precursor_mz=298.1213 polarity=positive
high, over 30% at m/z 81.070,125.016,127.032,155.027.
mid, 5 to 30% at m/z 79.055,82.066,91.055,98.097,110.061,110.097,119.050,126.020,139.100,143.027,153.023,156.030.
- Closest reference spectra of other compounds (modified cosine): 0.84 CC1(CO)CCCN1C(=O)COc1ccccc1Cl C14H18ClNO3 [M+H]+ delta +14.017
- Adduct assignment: [M+H]+
- Mass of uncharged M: 297.1132
- Formulas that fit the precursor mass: C15H20ClNO3 (+2.9 ppm), C14H20NO4P (+3.5 ppm), C9H18F2N5O2P (-8.7 ppm); 32 CHNOPSFCl formulas within 10 ppm
- State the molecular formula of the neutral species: C15H20ClNO3
- Note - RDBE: 6
- Functional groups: amide; alcohol; benzene ring; aryl chloride
- Translate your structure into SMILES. Cc1cc(OCC(=O)NC2CCCC2CO)ccc1Cl
- Common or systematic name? 2-(4-chloro-3-methylphenoxy)-N-[2-(hydroxymethyl)cyclopentyl]acetamide
- MS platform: Bruker timsTOF Pro 2
- Energy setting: 40 eV
- Collision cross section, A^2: 173.0
